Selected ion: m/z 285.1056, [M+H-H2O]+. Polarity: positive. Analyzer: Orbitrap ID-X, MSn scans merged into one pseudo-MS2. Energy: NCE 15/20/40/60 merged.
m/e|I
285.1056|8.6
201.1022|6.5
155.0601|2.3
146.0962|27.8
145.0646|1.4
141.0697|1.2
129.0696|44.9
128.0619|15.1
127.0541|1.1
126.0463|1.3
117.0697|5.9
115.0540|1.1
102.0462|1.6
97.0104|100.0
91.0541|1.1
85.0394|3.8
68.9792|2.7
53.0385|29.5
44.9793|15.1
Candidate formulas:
C16H18N2O2S (0.0 ppm), C7H20FN6O2PS (-0.4 ppm), C8H22N4O4S2 (+2.1 ppm), C13H16F2N2O4 (+3.6 ppm), C9H21ClFN4O2P (+4.7 ppm); 23 CHNOPSFCl formulas within 5 ppm
Write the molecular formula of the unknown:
C16H18N2O2S
Ring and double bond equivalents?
9
Annotated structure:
O=C(NCc1cccs1)NCC1(O)CCc2ccccc21
